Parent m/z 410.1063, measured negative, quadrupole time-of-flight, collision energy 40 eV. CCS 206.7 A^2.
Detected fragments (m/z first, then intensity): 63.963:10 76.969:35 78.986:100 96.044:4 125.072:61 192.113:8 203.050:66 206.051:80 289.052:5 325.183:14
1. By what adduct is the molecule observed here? [M-H]-
2. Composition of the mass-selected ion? C17H21ClN5O3S-
3. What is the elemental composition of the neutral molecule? C17H22ClN5O3S
4. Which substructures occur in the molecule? amide, sulfonamide, pyridine, piperidine, pyrazole, aryl chloride
5. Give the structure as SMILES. Cc1cc(C)n(-c2ccc(Cl)c(C(=O)NC3CCCN(S(C)(=O)=O)C3)n2)n1
